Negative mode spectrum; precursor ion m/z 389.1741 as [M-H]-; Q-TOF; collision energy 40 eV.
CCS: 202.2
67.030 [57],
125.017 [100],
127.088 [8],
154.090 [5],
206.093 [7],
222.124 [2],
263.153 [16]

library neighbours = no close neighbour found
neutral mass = 390.1823
formula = C20H27ClN4O2
fragments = 206.093 C10H12N3O2-, 127.088 C6H11N2O-, 125.017 C7H6Cl-, 67.030 C3H3N2-
rdbe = 9
groups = amide, alcohol, tertiary amine, benzene ring, pyrazole, aryl chloride
smiles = CCN(CC(=O)NC1CC(Cn2cccn2)CC1O)Cc1ccc(Cl)cc1
